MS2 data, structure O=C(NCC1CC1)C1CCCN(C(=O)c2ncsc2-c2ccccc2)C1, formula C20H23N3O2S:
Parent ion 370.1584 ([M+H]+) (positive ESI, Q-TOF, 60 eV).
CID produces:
89.039	25
116.050	12
127.042	5
133.011	91
144.045	3
160.022	28	C9H6NS+
161.006	13
188.017	100	C10H6NOS+
206.028	2	C10H8NO2S+
Ion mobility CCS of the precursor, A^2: 191.5
